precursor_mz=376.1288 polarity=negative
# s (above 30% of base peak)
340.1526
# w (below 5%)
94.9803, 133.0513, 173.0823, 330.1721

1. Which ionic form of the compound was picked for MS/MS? [M+Cl]-
2. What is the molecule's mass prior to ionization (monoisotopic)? 341.1600
3. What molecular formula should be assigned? C16H19N7O2
4. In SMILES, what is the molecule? Cn1c(N2CCC(Nc3ncnn4cccc34)C2)cc(=O)n(C)c1=O
5. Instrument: Orbitrap ID-X
6. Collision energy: 20% (normalized)
